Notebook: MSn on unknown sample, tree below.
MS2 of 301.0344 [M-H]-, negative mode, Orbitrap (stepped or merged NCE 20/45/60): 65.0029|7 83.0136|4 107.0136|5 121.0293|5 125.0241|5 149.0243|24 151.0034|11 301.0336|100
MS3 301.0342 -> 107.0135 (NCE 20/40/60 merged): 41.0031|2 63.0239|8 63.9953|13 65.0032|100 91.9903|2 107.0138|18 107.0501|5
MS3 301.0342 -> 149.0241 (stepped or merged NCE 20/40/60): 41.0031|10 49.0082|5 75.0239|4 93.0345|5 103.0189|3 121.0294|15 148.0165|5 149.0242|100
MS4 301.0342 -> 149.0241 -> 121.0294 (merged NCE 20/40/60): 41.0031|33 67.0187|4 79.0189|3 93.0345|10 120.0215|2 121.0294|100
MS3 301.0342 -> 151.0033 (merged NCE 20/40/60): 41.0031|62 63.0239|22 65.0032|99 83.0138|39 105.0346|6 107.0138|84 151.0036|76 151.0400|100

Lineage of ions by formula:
C15H9O7- -(C9H6O5)-> C6H3O2-
C15H9O7- -(C7H4O4)-> C8H5O3- -(CO)-> C7H5O2-
C15H9O7- -(C8H6O3)-> C7H3O4-
formula: C15H10O7
smiles: O=C1C(=Cc2cc(O)c(O)c(O)c2)Oc2cc(O)cc(O)c21
name: Bracteatin
